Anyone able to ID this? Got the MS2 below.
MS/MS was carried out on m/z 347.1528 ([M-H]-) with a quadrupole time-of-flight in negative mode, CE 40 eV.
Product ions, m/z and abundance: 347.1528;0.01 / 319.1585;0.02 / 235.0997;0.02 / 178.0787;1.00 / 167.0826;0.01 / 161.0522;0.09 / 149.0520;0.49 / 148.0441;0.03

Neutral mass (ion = [M-H]-): 347.1528 + 1.0073 = 348.1601 Da.
Accurate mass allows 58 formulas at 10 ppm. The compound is C17H21FN4O3 (+0.9 ppm, 9 rings plus double bonds).
Annotated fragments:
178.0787 C9H9FN3-, loss of C8H11NO3
161.0522 C9H6FN2-, loss of C8H14N2O3
149.0520 C8H6FN2-, loss of C9H14N2O3
The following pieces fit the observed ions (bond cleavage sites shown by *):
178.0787 *NCCc1nc2cc(F)ccc2[nH]1
161.0522 *CCc1nc2cc(F)ccc2[nH]1
149.0520 *Cc1nc2cc(F)ccc2[nH]1
Spectrum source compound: O=C(CN1CCCCC(O)C1=O)NCCc1nc2cc(F)ccc2[nH]1, C17H21FN4O3.
